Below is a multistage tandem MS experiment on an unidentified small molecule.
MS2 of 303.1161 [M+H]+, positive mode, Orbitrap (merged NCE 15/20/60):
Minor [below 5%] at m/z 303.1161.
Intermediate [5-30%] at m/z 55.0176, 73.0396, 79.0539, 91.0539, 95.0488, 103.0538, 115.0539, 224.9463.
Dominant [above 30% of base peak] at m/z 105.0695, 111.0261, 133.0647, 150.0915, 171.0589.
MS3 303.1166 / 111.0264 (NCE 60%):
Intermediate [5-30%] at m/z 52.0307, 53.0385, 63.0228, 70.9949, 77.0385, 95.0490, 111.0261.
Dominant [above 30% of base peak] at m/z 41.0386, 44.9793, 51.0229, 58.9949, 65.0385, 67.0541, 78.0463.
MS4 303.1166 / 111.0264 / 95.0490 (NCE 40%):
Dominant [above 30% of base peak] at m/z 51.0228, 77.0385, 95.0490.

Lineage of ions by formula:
C16H19N2O2S+, minus C10H12N2O2 gives C6H7S+
formula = C16H18N2O2S
smiles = Cc1ccc(CNC(=O)NC2c3ccccc3CC2O)s1
